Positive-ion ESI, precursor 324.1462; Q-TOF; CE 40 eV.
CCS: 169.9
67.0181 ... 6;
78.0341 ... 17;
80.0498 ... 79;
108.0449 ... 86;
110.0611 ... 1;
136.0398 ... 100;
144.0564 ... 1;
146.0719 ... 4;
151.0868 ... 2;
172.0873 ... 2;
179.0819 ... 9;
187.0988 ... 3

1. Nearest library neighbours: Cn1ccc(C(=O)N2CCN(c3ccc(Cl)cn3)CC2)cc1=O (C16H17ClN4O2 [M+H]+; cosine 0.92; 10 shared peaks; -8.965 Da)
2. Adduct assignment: [M+H]+
3. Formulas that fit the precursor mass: C17H17N5O2 (+2.2 ppm), C9H18F5N5O2 (+2.7 ppm), C14H21ClF3N3 (+4.1 ppm), C10H22FN7S2 (+8.4 ppm), C14H27ClNO3P (-8.6 ppm); 35 CHNOPSFCl formulas within 10 ppm
4. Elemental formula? C17H17N5O2
5. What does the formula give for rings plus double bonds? 12
6. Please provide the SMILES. Cn1ccc(C(=O)N2CCN(c3cc(C#N)ccn3)CC2)cc1=O
